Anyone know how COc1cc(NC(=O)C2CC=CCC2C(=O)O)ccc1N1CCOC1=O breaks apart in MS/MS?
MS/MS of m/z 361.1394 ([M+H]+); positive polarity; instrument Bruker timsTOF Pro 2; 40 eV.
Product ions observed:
163.0872/100[C9H11N2O+] 207.0768/75[C10H11N2O3+] 79.0542/25[C6H7+] 209.0929/23[C10H13N2O3+] 217.0982/20[C12H13N2O2+] 165.1020/19[C9H13N2O+] 136.0648/19[C7H8N2O+] 271.1450/16[C16H19N2O2+] 81.0700/14[C6H9+] 135.0556/14[C7H7N2O+] 241.0986/14[C14H13N2O2+] 269.0925/13[C15H13N2O3+] 191.0812/12[C10H11N2O2+] 299.1389/12[C17H19N2O3+] 242.1047/10 137.0712/10[C7H9N2O+] 150.0781/9 107.0490/9[C7H7O+] 273.0855/8[C14H13N2O4+] 235.0715/7[C11H11N2O4+]
CCS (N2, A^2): 189.5
